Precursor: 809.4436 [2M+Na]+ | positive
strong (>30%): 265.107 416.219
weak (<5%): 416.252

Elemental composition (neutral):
C21H27N7O
Give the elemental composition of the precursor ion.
C42H54N14NaO2+
What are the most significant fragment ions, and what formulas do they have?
265.107 C13H14N4NaO+
Putative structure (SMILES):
Cn1cc2c(n1)CCCC2NC(=O)Nc1cc(C(C)(C)C)nn1-c1ccccn1
Which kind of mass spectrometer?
Bruker timsTOF Pro 2
Collision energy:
40 eV
CCS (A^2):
276.8
